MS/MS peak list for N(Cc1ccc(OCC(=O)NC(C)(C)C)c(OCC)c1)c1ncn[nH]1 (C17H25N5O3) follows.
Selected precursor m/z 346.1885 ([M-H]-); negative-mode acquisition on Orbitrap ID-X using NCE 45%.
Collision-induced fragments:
Large [30-100%]: [82.028 [C2H2N4-],83.036 [C2H3N4-]]
Medium [5-30%]: [280.072,295.095]
Small [0-5%]: [95.036 [C3H3N4-],202.049 [C9H6N4O2-],203.057 [C9H7N4O2-],233.104 [C11H13N4O2-]]
